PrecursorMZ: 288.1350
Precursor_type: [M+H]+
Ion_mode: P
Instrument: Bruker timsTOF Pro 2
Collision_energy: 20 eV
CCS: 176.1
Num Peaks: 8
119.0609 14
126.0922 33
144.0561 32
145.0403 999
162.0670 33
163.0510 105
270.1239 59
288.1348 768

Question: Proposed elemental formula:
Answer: C15H17N3O3
Question: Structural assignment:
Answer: O=C(NC1CCC(C(=O)O)CC1)c1cc2cccnc2[nH]1
Question: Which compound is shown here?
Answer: 4-{1H-pyrrolo[2,3-b]pyridine-2-amido}cyclohexane-1-carboxylic acid
